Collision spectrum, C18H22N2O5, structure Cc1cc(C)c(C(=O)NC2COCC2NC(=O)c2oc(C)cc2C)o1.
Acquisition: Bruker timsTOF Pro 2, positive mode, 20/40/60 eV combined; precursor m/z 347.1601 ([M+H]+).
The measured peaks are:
123.045; 1000 "C7H7O2+" / 140.071; 58 "C7H10NO2+" / 207.114; 73 "C11H15N2O2+" / 208.101; 32 / 251.103; 52 "C12H15N2O4+" / 329.151; 48 "C18H21N2O4+" / 347.161; 238 "C18H23N2O5+"
Ion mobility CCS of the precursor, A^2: 182.2
